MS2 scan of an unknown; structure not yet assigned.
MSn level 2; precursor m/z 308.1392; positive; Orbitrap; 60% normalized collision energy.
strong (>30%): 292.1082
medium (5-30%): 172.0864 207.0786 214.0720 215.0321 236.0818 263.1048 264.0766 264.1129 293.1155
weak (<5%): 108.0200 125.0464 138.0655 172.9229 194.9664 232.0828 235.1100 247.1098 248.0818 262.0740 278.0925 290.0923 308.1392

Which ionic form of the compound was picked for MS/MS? [M+H]+
Molecular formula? C18H17N3O2
Structure, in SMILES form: COc1ccc(C2=Nc3ccccc3N3CCN=C23)cc1OC
